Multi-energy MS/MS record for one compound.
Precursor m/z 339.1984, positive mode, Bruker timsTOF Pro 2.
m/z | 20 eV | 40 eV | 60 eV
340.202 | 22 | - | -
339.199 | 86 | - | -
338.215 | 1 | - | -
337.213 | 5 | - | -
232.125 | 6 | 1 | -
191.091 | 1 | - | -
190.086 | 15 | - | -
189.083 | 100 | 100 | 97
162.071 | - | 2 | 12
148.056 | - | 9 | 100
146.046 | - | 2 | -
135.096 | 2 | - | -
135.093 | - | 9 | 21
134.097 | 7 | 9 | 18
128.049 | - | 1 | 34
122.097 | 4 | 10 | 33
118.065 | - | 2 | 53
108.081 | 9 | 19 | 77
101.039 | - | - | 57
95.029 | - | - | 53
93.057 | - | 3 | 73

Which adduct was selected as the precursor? [M+H]+. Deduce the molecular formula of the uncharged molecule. C20H23FN4. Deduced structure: CCc1cnccc1C(C)NCc1cn(-c2cccc(F)c2)nc1C.
